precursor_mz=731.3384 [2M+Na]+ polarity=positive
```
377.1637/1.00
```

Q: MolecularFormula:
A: C21H23FN2O2
Q: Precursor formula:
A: C42H46F2N4NaO4+
Q: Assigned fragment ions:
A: 377.1637 C21H23FN2NaO2+
Q: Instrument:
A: Bruker timsTOF Pro 2
Q: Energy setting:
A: 20 eV
Q: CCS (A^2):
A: 266.2
